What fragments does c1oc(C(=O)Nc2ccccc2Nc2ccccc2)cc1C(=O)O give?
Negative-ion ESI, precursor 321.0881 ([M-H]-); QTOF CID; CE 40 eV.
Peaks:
INTENSE (30-100%) | 130.0674 / 131.0625 / 209.0723 [C13H9N2O-]
MODERATE (5-30%) | 207.0936
FAINT (0-5%) | 129.0589 / 132.0329 [C7H4N2O-] / 133.0396 / 172.0632 / 183.0565 [C11H7N2O-] / 183.0952 [C12H11N2-] / 231.0934 [C16H11N2-]
Ion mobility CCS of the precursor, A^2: 178.9
